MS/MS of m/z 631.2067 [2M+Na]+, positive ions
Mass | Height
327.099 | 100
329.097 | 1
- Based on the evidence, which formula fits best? C12H20N2O5S
- Top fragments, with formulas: 327.099 C12H20N2NaO5S+
- Which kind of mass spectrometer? Bruker timsTOF Pro 2
- Which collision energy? 20 eV
- Collision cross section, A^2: 236.6
